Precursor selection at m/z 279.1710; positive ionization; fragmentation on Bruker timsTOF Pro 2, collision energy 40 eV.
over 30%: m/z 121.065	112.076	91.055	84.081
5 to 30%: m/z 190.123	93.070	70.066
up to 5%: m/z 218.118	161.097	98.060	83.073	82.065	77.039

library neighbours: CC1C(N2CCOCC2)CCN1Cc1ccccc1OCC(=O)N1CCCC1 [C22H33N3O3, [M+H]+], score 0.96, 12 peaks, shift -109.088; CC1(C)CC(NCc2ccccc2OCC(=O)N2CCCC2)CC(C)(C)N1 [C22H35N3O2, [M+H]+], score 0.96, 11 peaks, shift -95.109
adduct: [M+H]+
formula: C15H22N2O3
precursor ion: C15H23N2O3+
diagnostic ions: 91.055 = benzyl/tropylium; 70.066 = pyrrolinium (proline/pyrrolidine immonium)
smiles: O=C(COc1ccccc1CNCCO)N1CCCC1
